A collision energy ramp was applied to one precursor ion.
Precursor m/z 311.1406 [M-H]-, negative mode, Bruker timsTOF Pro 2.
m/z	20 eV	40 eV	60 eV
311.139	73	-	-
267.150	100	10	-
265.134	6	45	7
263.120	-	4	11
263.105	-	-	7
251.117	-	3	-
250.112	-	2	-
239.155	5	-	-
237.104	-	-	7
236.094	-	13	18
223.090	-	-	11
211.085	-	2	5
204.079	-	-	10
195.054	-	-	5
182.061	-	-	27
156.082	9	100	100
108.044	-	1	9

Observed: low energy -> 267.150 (C17H19N2O-) base peak; high energy -> 156.082 (C11H10N-) base peak.
Label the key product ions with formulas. 267.150 C17H19N2O-, 265.134 C17H17N2O-, 263.120 C17H15N2O-, 236.094 C15H12N2O-, 182.061 C12H8NO-, 156.082 C11H10N-. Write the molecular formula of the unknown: C18H20N2O3. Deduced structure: n1c(C)c(C(=O)N2CCCCC2C(=O)O)cc2cc(C)ccc12.
